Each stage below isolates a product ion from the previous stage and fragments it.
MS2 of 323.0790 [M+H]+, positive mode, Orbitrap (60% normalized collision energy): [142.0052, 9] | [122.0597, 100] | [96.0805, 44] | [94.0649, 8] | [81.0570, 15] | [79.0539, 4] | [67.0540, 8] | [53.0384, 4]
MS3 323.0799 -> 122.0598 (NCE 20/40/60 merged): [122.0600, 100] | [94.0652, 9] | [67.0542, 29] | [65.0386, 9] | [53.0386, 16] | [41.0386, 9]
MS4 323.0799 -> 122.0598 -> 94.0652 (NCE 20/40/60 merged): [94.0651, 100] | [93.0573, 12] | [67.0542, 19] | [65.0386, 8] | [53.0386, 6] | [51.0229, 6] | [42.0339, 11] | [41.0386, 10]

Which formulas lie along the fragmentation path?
C15H16ClN2O4+ -(C8H8ClNO3)-> C7H8NO+ -(CO)-> C6H8N+
FORMULA: C15H15ClN2O4
SMILES: Cc1cc(C(=O)Nc2ccc(OCC(=O)O)c(Cl)c2)c(C)[nH]1
NAME: 2-[2-chloro-4-(2,5-dimethyl-1H-pyrrole-3-amido)phenoxy]acetic acid
